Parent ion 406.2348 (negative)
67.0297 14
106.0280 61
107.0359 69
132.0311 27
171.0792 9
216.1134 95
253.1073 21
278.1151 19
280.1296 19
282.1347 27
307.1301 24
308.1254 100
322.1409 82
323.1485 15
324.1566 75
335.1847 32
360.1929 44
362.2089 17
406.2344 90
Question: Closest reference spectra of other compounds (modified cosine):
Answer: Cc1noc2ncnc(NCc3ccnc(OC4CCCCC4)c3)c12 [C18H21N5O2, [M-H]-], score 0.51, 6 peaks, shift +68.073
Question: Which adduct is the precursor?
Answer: [M-H]-
Question: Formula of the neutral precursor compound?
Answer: C22H29N7O
Question: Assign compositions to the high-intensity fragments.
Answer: 360.1929 C20H22N7-, 324.1566 C16H18N7O-, 322.1409 C16H16N7O-, 308.1254 C15H14N7O-, 307.1301 C16H15N6O-, 280.1296 C14H14N7-, 278.1151 C14H12N7-, 132.0311 C5H2N5-
Question: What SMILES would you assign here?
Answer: Cc1cc(N2CCOCC2)ccc1Nc1nc(NC2CCCCC2)c2[nH]cnc2n1
Question: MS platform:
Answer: Orbitrap ID-X
Question: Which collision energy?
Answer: NCE 60%
